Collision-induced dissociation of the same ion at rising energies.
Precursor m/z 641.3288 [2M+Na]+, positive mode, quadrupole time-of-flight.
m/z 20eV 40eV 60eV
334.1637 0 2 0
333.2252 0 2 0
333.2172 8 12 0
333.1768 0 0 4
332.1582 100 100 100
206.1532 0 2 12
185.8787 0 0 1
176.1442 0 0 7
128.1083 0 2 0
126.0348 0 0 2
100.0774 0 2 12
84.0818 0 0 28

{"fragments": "332.1582 C15H23N3NaO4+, 100.0774 C5H10NO+, 84.0818 C5H10N+", "formula": "C15H23N3O4", "smiles": "Cc1noc(COC2CN(C(=O)C3OCCC3C(C)C)C2)n1"}
